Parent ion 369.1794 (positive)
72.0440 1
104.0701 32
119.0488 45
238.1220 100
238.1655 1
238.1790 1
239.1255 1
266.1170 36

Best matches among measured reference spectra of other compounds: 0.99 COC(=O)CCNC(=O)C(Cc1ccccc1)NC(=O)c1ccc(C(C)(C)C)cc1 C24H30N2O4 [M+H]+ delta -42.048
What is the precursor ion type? [M+H]+
Monoisotopic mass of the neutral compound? 368.1736
Formula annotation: C21H24N2O4
Interpreted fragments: 266.1170 C17H16NO2+, 238.1220 C16H16NO+, 119.0488 C8H7O+
Compound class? Hybrid peptides
functional_groups: ester; amide; methoxy; benzene ring
Q: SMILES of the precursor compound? COC(=O)CCNC(=O)C(Cc1ccccc1)NC(=O)c1ccc(C)cc1
MS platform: Orbitrap ID-X
Which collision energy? NCE 20
